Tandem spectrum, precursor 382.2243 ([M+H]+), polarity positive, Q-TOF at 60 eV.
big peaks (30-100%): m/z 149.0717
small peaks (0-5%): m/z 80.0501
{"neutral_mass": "381.2165", "formula": "C21H27N5O2", "rdbe": "11", "smiles": "CC(=O)N1CCN(Cc2ccc(NC(=O)c3cc(C4CC4)n(C)n3)cc2)CC1", "name": "N-{4-[(4-acetylpiperazin-1-yl)methyl]phenyl}-5-cyclopropyl-1-methyl-1H-pyrazole-3-carboxamide"}
